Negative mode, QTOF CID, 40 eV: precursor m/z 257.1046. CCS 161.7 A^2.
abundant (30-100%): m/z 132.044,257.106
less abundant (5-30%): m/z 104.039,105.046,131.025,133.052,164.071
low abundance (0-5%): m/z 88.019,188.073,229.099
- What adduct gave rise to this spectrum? [M-H]-
- Identify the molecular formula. C13H14N4O2
- Key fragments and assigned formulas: 133.052 C6H5N4-
- Tentative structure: O=C(Nc1ccc2[nH]nnc2c1)C1CC2CCC1O2
